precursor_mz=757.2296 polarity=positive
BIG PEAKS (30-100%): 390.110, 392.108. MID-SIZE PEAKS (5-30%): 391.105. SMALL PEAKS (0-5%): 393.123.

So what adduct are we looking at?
[2M+Na]+
Which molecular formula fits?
C19H18ClN5O
Instrument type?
Bruker timsTOF Pro 2
Collision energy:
40 eV
Collision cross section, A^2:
278.4
